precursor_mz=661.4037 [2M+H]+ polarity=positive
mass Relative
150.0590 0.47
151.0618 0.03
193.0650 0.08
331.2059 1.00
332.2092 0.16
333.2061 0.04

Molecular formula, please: C16H30N2O3S
Annotate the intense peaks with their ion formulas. 150.0590 C5H12NO2S+
Any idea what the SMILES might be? CCC1(CC)CCC(NC(=O)N2CCC(S(C)(=O)=O)C2)CC1
MS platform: Bruker timsTOF Pro 2
CE: 40 eV
CCS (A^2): 263.1
